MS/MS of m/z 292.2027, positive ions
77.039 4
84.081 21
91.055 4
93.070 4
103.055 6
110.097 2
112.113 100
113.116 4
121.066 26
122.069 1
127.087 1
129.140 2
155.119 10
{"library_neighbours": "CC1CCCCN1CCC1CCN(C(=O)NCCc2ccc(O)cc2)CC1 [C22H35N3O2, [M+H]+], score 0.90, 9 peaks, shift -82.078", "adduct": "[M+H]+", "candidate_formulas": "C9H25N9S (+0.2 ppm), C16H25N3O2 (+2.6 ppm), C14H30NO3P (-3.1 ppm), C9H22FN9O (+7.9 ppm), C13H29N3O2S (-9.0 ppm); 9 CHNOPSFCl formulas within 10 ppm", "formula": "C16H25N3O2", "fragments": "155.119 C8H15N2O+, 121.066 C8H9O+, 112.113 C7H14N+, 103.055 C8H7+, 84.081 C5H10N+", "smiles": "c1(C(C)NC(=O)NC2CCCN(CC)C2)cccc(O)c1", "name": "3-(1-ethylpiperidin-3-yl)-1-[(1S)-1-(3-hydroxyphenyl)ethyl]urea", "instrument": "Bruker timsTOF Pro 2", "collision_energy": "40 eV", "ccs": "175.9"}
